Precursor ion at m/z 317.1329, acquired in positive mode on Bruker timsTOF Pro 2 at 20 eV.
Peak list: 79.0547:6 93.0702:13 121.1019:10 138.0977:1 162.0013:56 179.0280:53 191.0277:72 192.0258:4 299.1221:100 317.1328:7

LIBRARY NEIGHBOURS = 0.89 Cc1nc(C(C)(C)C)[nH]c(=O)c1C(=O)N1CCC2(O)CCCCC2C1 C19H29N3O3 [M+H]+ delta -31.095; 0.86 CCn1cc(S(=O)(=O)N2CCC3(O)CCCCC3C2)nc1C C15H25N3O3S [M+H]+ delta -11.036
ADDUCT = [M+H]+
FORMULA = C17H20N2O2S
PRECURSOR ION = C17H21N2O2S+
NEUTRAL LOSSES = H2O (water) to 299.1221
SMILES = O=C(c1cccc2scnc12)N1CCC(O)(C2CCC2)CC1
NAME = 1-(1,3-benzothiazole-4-carbonyl)-4-cyclobutylpiperidin-4-ol
